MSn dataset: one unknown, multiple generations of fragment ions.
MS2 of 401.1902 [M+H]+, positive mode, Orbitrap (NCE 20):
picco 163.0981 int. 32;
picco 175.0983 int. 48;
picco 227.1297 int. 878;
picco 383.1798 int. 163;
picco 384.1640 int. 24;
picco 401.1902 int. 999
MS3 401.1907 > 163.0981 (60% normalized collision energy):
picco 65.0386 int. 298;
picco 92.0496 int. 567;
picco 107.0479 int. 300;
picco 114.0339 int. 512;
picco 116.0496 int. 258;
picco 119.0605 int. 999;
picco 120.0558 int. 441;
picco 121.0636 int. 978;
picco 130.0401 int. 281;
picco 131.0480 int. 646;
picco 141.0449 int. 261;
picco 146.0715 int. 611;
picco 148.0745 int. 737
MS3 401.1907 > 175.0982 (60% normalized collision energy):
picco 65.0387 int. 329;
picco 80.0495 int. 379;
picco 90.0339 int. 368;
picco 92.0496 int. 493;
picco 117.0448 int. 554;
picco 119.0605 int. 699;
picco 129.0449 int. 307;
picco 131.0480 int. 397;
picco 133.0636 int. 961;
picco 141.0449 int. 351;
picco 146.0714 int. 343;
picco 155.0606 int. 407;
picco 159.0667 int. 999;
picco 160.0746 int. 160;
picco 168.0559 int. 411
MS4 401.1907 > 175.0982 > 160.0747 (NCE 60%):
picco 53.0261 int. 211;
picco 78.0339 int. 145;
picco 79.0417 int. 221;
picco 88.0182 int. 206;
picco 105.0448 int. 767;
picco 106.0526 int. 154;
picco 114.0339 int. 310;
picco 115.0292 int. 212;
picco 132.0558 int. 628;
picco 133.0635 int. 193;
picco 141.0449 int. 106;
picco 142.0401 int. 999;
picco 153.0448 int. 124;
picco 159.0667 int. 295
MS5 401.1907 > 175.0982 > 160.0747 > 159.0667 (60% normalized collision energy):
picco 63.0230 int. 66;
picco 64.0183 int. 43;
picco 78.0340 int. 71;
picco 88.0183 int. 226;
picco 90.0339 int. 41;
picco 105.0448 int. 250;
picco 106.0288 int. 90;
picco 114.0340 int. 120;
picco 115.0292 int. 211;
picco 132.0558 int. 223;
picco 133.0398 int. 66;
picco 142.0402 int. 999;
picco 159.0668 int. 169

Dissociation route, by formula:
C20H23F2N6O+ -(C12H12F2N2O)-> C8H11N4+
C20H23F2N6O+ -(C11H12F2N2O)-> C9H11N4+ -(CH3)-> C8H8N4+ -(H)-> C8H7N4+
1. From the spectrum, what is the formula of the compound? C20H22F2N6O
2. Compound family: Benzene and substituted derivatives / Benzoic acids and derivatives
3. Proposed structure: CCc1c[nH]c2ncnc(N3CCC(N)(CNC(=O)c4ccc(F)cc4F)C3)c12
